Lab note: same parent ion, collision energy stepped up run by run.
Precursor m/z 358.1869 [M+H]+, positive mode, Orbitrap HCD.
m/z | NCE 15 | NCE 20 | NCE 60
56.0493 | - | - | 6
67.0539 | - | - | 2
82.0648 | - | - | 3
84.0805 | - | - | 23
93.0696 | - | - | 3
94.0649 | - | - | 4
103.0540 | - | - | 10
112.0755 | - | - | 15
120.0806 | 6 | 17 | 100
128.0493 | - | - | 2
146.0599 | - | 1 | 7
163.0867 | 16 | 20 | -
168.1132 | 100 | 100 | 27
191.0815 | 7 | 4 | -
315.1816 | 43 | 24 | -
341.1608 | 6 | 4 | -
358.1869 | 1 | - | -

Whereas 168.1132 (C8H14N3O+) is the most intense fragment under gentle conditions, 120.0806 (C8H10N+) prevails under harsh ones.
Question: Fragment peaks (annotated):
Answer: 315.1816 C17H23N4O2+; 168.1132 C8H14N3O+; 163.0867 C9H11N2O+; 120.0806 C8H10N+; 112.0755 C6H10NO+; 84.0805 C5H10N+
Question: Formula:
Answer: C18H23N5O3
Question: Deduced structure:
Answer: Cc1noc(C2CCN(C(=O)C(Cc3ccccc3)NC(N)=O)CC2)n1
